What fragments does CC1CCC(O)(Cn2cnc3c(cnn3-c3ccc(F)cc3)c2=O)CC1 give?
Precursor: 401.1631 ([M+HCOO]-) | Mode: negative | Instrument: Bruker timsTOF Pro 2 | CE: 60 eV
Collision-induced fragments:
large, above 30% of base peak: m/z 159.036 / 229.053 [C11H6FN4O-]
medium, 5-30%: m/z 186.047
small, below 5%: m/z 166.040 / 188.063 / 243.071 [C12H8FN4O-]
CCS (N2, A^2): 199.3
